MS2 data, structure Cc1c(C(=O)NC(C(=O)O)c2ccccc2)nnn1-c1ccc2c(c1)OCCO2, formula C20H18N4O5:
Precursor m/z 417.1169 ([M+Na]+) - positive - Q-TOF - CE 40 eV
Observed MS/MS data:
#1 371.107;27
#2 294.112;45
#3 284.065;736
#4 283.081;1000
#5 278.118;39
#6 240.076;60
#7 218.080;24
#8 217.066;34
#9 216.068;145
#10 214.090;20
#11 199.063;29
#12 188.071;163
#13 176.069;34
#14 160.039;26
#15 134.060;30
#16 129.031;39
#17 107.012;25
CCS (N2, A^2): 211.4
